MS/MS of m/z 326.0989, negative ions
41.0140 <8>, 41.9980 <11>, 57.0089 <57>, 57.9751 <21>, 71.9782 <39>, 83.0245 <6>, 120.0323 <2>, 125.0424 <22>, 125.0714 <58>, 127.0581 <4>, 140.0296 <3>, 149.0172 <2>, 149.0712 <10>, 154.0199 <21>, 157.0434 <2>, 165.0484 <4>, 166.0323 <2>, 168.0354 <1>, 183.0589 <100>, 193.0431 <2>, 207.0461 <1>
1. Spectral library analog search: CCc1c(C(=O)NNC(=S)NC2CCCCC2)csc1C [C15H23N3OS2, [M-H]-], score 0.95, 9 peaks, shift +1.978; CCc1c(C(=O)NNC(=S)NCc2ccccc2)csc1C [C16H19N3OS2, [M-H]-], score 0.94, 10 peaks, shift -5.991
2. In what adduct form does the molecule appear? [M-H]-
3. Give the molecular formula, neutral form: C14H21N3O2S2
4. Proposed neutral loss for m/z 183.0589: C6H9NOS
5. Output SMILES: CCc1c(C(=O)NNC(=S)NCC2CCCO2)csc1C
6. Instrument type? Orbitrap ID-X
7. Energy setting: NCE 60%
